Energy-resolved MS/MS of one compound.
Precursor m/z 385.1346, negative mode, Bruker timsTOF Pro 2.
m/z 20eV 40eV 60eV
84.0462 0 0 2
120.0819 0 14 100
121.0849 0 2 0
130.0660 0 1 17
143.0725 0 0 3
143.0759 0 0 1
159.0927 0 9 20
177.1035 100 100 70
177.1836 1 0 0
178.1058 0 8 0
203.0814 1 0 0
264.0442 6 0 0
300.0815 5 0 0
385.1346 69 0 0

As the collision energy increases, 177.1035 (C10H13N2O-) gives way to 120.0819 (C8H10N-) as the dominant ion.
{"adduct": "[M-H]-", "formula": "C19H22N4O3S", "smiles": "CCc1ccccc1NC(=O)CNC(=O)Cc1csc(N2CCCC2=O)n1"}
